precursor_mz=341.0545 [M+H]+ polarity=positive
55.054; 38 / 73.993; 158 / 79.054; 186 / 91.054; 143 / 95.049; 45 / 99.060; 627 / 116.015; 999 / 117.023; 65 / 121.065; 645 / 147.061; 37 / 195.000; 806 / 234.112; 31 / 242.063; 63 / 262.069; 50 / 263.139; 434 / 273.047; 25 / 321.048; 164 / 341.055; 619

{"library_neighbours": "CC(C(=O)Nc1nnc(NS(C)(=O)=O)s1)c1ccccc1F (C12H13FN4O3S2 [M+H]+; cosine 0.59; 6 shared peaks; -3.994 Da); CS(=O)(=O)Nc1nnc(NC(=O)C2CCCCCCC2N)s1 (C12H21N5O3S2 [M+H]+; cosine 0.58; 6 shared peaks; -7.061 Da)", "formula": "C10H14F2N4O3S2", "smiles": "CS(=O)(=O)Nc1nnc(NC(=O)C2CCCC(F)(F)C2)s1", "instrument": "Orbitrap ID-X", "collision_energy": "merged NCE 20/30/60"}
